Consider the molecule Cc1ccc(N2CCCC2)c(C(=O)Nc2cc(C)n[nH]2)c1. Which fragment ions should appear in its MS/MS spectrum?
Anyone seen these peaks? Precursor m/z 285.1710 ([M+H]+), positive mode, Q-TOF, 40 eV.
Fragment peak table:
Strong, >30%: 155.0735	170.0972	188.1076 | Medium, 5-30%: 128.0624	143.0859	153.0706	154.0658	168.0809 | Weak, <5%: 103.0547	144.0838	145.0883	146.0610	160.0757	160.1120	162.1284	169.0880
Collision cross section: 171.6
